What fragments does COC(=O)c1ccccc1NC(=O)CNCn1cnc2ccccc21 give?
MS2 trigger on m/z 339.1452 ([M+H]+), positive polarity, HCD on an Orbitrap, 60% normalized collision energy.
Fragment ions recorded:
x=104.0491 int=4 ann=C7H6N+
x=119.0600 int=12 ann=C7H7N2+
x=120.0440 int=5 ann=C7H6NO+
x=131.0599 int=100 ann=C8H7N2+
x=132.0439 int=5 ann=C8H6NO+
x=160.0866 int=4 ann=C9H10N3+
